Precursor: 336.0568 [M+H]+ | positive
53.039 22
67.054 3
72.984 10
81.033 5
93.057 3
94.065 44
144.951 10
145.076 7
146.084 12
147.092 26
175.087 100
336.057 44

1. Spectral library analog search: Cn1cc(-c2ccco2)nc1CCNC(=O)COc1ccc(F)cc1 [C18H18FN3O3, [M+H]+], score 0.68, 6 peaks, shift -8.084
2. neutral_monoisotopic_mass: 335.0495
3. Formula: C15H14ClN3O2S
4. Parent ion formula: C15H15ClN3O2S+
5. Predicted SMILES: c1(-c2ccco2)cn(C)c(CCNC(=O)c2ccc(Cl)s2)n1
6. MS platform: Orbitrap ID-X, MSn scans merged into one pseudo-MS2
7. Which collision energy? merged NCE 20/30/40/45/60
